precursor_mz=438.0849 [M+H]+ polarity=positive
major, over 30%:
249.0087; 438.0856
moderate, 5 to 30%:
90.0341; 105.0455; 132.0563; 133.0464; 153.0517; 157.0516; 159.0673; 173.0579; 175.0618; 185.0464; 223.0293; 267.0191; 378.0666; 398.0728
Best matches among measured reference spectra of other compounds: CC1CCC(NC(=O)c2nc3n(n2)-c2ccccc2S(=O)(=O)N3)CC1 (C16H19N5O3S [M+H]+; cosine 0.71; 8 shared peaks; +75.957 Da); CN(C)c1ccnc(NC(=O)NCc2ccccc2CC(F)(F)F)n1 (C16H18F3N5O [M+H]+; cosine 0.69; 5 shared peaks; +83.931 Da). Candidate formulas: C18H14F3N5O3S (+1.6 ppm), C16H19F3N3O4PS (-2.2 ppm), C18H11F4N5O4 (+6.7 ppm), C17H13F6N3O4 (-7.8 ppm); 290 CHNOPSFCl formulas within 10 ppm. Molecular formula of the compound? C18H14F3N5O3S. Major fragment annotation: 398.0728 C18H13FN5O3S+; 378.0666 C18H12N5O3S+; 173.0579 C9H8F3+. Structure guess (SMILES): O=C(NCCc1ccc(C(F)(F)F)cc1)c1nc2n(n1)-c1ccccc1S(=O)(=O)N2. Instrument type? Bruker timsTOF Pro 2. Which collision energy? stepped 20/40/60 eV. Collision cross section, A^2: 196.8.
